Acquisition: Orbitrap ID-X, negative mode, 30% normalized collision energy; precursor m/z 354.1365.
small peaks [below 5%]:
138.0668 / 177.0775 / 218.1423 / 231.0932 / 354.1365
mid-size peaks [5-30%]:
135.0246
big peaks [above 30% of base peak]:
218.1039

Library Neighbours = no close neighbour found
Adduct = [M-H]-
Formula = C18H18FN5O2
Groups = amide; benzene ring; pyrazole; pyrimidine; aryl fluoride
Smiles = Cc1cc(NC(=O)Cc2ccc(F)cc2)n(-c2nc(=O)c(C)c(C)[nH]2)n1
